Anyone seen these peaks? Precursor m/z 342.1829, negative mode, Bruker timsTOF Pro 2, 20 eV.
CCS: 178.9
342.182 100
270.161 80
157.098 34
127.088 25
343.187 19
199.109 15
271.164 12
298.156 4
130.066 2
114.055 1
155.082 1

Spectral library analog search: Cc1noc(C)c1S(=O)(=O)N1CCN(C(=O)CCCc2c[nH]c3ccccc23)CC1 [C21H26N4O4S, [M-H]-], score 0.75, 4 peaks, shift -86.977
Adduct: [M-H]-
Best-fit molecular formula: C19H25N3O3
Give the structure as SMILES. C(Cc1c[nH]c2ccc(C)cc12)C(=O)N1CCN(C(=O)C(C)O)CC1
Compound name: 2-hydroxy-1-{4-[3-(5-methyl-1H-indol-3-yl)propanoyl]piperazin-1-yl}propan-1-one
